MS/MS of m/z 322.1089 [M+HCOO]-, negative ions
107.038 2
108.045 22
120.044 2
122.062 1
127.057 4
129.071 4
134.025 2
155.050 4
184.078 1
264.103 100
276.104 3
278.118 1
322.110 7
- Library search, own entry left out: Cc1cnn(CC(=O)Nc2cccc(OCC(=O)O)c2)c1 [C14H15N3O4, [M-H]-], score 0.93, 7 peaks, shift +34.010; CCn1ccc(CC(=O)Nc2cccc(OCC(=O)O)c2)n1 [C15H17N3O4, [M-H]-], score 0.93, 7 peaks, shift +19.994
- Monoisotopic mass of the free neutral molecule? 277.1114
- Which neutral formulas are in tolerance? C18H15NO2 (+1.5 ppm), C13H18F3NS (-1.8 ppm), C15H16FNO3 (-2.6 ppm), C6H18F2N5O3P (-3.0 ppm), C7H18ClF2N5O2 (-3.7 ppm); 22 CHNOPSFCl formulas within 10 ppm
- State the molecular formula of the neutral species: C15H16FNO3
- The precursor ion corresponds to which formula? C16H17FNO5-
- Major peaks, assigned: 264.103 C14H15FNO3-, 108.045 C6H6NO-
- Functional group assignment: carboxylic acid, amide, benzene ring, aryl fluoride
- SMILES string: O=C(CC1=CCCCC1)Nc1cc(C(=O)O)ccc1F
- What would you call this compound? 3-[2-(cyclohex-1-en-1-yl)acetamido]-4-fluorobenzoic acid
- Instrument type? Bruker timsTOF Pro 2
- Energy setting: 20/40/60 eV combined
- Collision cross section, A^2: 176.2
